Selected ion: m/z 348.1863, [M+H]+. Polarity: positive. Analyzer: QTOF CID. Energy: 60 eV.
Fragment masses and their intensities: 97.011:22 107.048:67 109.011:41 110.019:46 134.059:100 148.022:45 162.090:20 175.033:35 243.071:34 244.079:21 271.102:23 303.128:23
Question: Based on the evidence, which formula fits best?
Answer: C17H25N5OS
Question: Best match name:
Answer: [1-(6-{[2-(dimethylamino)-2-(thiophen-2-yl)ethyl]amino}pyrimidin-4-yl)pyrrolidin-2-yl]methanol
Question: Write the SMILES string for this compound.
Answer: CN(C)C(CNc1cc(N2CCCC2CO)ncn1)c1cccs1
